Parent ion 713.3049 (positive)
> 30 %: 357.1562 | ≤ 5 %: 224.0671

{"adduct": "[2M+H]+", "formula": "C18H20N4O4", "smiles": "CCc1ccc(N2CC(C(=O)Nc3ccn(CC(=O)O)n3)CC2=O)cc1", "instrument": "Bruker timsTOF Pro 2", "collision_energy": "20 eV", "ccs": "257.9"}
